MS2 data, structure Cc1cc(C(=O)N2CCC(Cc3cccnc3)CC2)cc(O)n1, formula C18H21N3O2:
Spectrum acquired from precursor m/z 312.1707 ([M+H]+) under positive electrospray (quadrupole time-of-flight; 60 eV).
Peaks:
abundant [over 30%] | 80.0502 [C5H6N+] 92.0501 [C6H6N+] 93.0579 [C6H7N+] 108.0451 [C6H6NO+] 109.0524 [C6H7NO+] 136.0398 [C7H6NO2+]
less abundant [5 to 30%] | 82.0659 [C5H8N+] 91.0423 [C6H5N+] 106.0656 [C7H8N+] 117.0580 [C8H7N+] 118.0658 [C8H8N+] 130.0657 [C9H8N+] 132.0812 [C9H10N+] 146.0969 [C10H12N+]
Ion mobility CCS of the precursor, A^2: 169.1
